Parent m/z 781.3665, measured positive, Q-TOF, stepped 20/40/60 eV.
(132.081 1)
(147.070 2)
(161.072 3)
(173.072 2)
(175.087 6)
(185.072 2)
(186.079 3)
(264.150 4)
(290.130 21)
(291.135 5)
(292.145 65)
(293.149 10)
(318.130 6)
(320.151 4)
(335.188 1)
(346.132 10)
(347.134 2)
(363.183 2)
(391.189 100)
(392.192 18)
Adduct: [2M+H]+
Formula: C21H22N6O2
Smiles: CCNC(=O)N1CCc2ccc(NC(=O)c3cn(-c4cccc(C)c4)nn3)cc21
